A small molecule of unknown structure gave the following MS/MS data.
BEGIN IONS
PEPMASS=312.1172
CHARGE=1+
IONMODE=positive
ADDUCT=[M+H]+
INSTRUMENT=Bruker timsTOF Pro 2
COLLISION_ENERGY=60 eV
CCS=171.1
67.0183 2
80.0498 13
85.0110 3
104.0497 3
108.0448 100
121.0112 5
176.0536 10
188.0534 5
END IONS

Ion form [M+H]+; neutral M computed as 312.1172 - 1.0073 = 311.1099.
Accurate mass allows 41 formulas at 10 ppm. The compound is C17H17N3OS (+2.2 ppm, 11 rings plus double bonds).
With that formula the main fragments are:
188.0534 C11H10NS+, loss of C6H8N2O
176.0536 C10H10NS+, loss of C7H8N2O
108.0448 C6H6NO+, loss of C11H12N2S
80.0498 C5H6N+, loss of C12H12N2OS
Explained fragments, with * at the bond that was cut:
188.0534 *CCc1csc(-c2ccccc2)n1
176.0536 *Cc1csc(-c2ccccc2)n1
108.0448 *C(=O)c1cc[nH]c1C
80.0498 *c1cc[nH]c1C
The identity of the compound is Cc1[nH]ccc1C(=O)NCCc1csc(-c2ccccc2)n1, formula C17H17N3OS.
